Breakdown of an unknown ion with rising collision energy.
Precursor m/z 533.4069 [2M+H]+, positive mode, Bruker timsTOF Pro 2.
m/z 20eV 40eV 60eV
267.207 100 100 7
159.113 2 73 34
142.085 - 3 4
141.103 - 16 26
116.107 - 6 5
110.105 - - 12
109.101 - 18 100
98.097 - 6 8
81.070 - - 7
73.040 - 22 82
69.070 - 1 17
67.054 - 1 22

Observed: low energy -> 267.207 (C15H27N2O2+) base peak; high energy -> 109.101 (C8H13+) base peak.
1. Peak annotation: 267.207 C15H27N2O2+; 159.113 C7H15N2O2+; 141.103 C7H13N2O+; 109.101 C8H13+; 73.040 C2H5N2O+; 69.070 C5H9+; 67.054 C5H7+
2. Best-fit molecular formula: C15H26N2O2
3. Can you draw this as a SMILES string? CC(C)(O)C1CN(C(=O)NC2CCCC3(CC3)C2)C1
